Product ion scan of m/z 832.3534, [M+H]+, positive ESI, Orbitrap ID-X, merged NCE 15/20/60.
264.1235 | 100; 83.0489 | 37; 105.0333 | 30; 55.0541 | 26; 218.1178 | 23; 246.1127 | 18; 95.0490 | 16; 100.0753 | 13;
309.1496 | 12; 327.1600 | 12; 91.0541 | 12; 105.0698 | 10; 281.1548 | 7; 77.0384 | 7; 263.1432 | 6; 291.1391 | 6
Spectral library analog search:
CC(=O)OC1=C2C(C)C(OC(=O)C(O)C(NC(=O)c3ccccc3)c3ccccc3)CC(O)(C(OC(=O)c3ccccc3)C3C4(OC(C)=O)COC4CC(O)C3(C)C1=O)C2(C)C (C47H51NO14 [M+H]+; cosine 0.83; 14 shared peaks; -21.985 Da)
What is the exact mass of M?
831.3466
Formula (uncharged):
C45H53NO14
Determine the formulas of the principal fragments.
264.1235 C14H18NO4+; 218.1178 C13H16NO2+; 105.0333 C7H5O+; 83.0489 C5H7O+; 55.0541 C4H7+
